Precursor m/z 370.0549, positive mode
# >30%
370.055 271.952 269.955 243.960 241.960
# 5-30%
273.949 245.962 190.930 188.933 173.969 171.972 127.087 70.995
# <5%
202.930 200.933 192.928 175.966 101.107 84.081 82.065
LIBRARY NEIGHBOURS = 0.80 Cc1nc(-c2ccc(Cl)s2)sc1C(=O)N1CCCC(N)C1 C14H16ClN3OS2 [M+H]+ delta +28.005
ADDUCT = [M+H]+
NEUTRAL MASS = 369.0469
FORMULA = C16H17Cl2N3OS
PRECURSOR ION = C16H18Cl2N3OS+
FRAGMENTS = 269.955 C11H6Cl2NOS+, 241.960 C10H6Cl2NS+, 127.087 C6H11N2O+
SMILES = Cc1nc(-c2cc(Cl)ccc2Cl)sc1C(=O)N1CCC(CN)C1
INSTRUMENT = Bruker timsTOF Pro 2
COLLISION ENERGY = 20/40/60 eV combined
CCS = 192.9
